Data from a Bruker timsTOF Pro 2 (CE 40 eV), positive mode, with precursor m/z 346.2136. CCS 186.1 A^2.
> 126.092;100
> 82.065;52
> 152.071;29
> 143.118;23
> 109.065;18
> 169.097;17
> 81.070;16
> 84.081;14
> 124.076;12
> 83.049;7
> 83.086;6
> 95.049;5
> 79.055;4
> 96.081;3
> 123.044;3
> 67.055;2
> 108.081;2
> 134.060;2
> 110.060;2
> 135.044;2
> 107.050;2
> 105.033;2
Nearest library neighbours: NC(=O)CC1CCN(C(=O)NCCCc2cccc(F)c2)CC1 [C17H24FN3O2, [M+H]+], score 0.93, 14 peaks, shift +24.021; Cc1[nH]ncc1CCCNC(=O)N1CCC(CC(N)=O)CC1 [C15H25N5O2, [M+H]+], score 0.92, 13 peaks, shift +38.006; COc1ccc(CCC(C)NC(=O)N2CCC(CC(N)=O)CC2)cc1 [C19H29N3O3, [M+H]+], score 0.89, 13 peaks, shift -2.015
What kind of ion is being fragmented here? [M+H]+
Suggest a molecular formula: C19H27N3O3
Resolved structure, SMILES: NC(=O)CC1CCN(C(=O)NC2CCCC2Oc2ccccc2)CC1
